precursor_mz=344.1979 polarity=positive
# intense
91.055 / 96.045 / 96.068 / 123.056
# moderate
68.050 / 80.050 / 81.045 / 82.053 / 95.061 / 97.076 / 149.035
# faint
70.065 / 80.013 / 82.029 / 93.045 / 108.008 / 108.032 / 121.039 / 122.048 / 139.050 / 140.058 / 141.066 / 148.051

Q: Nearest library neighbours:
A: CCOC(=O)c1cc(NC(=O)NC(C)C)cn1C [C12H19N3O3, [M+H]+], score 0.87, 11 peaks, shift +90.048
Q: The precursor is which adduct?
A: [M+H]+
Q: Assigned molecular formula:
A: C19H25N3O3
Q: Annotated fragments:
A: 123.056 C6H7N2O+; 96.045 C5H6NO+; 91.055 C7H7+
Q: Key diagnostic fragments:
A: 91.055 = benzyl/tropylium
Q: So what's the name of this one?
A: ethyl 1-methyl-4-{[(4-phenylbutan-2-yl)carbamoyl]amino}-1H-pyrrole-2-carboxylate
Q: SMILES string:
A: CCOC(=O)c1cc(NC(=O)NC(C)CCc2ccccc2)cn1C
Q: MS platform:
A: Bruker timsTOF Pro 2
Q: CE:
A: 60 eV
Q: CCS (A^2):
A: 186.7
